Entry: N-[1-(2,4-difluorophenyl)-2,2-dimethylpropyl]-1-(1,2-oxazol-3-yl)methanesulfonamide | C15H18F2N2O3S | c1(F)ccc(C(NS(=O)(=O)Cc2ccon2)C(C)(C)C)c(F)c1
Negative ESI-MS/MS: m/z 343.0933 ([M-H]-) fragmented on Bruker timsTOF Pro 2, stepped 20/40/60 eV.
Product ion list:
ABUNDANT [>30%]: 203.9936 [C7H4F2NO2S-] 343.0944 [C15H17F2N2O3S-] | LESS ABUNDANT [5-30%]: 93.0138 [C6H2F-] 113.0202 [C6H3F2-] 183.0990 [C11H13F2-] 191.0988 262.0712 286.0227 [C11H8F2N2O3S-]
Collision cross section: 182.0
